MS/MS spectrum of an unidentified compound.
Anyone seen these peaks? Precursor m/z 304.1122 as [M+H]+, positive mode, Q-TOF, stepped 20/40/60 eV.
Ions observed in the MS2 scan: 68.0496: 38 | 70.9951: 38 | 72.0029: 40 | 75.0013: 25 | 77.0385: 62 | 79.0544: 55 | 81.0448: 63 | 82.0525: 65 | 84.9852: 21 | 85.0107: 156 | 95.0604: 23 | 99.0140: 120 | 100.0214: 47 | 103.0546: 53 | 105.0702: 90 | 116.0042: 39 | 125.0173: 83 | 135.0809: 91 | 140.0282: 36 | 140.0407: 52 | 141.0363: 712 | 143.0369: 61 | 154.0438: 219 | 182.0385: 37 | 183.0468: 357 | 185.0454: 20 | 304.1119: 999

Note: [M+H]+ assumed; M = 304.1122 - 1.0073 = 303.1049 Da.
Taking C15H17N3O2S from the 44 candidates at 10 ppm (+2.6 ppm error, RDBE 9).
Assign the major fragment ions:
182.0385 C7H8N3OS+, loss of C8H10O
154.0438 C6H8N3S+, loss of C9H10O2
143.0369 C9H5NO+, loss of C6H13N2OS
135.0809 C9H11O+, loss of C6H7N3OS
125.0173 C5H5N2S+, loss of C10H13NO2
105.0702 C8H9+, loss of C7H9N3O2S
103.0546 C8H7+, loss of C7H11N3O2S
79.0544 C6H7+, loss of C9H11N3O2S
77.0385 C6H5+, loss of C9H13N3O2S; phenyl
Annotation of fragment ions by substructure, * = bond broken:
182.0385 *CC(=O)Nc1nnc(C2CC2)s1
135.0809 *COc1ccccc1CC
125.0173 *c1nnc(C2CC2)s1
105.0702 *c1ccccc1CC
Matched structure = N-(5-cyclopropyl-1,3,4-thiadiazol-2-yl)-2-(2-ethylphenoxy)acetamide, C15H17N3O2S, CCc1ccccc1OCC(=O)Nc1nnc(C2CC2)s1
Caveat: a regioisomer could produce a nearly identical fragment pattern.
